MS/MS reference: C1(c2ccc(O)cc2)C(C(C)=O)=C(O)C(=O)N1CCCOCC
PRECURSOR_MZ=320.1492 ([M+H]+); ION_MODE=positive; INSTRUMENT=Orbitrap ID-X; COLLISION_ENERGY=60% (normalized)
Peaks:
>30% | 147.0436 [C9H7O2+] / 202.0860 [C12H12NO2+]
5-30% | 119.0487 [C8H7O+] / 43.0177 [C2H3O+] / 189.0543 [C11H9O3+]
<5% | 58.0648 [C3H8N+] / 203.0937 [C12H13NO2+] / 231.0890 [C13H13NO3+] / 186.0911 [C12H12NO+] / 175.0625 [C10H9NO2+] / 214.0862 [C13H12NO2+] / 91.0538 [C7H7+]
